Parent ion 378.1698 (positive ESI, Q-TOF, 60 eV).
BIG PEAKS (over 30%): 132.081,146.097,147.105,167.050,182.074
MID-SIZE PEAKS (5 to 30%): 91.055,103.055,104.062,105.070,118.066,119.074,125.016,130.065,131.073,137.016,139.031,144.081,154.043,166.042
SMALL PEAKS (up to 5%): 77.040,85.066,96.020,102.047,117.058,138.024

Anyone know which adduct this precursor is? [M+H]+. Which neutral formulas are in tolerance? C18H24ClN5O2 (+1.8 ppm), C13H22ClF2N9 (-7.8 ppm), C20H27NO4S (-9.4 ppm); 83 CHNOPSFCl formulas within 10 ppm. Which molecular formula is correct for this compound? C18H24ClN5O2. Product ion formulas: 182.074 C10H13ClN+, 147.105 C10H13N+, 146.097 C10H12N+, 132.081 C9H10N+, 91.055 C7H7+. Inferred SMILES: CN(C)CC(NC(=O)c1cn(C2CCOCC2)nn1)c1ccc(Cl)cc1. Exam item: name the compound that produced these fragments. N-[1-(4-chlorophenyl)-2-(dimethylamino)ethyl]-1-(oxan-4-yl)-1H-1,2,3-triazole-4-carboxamide.
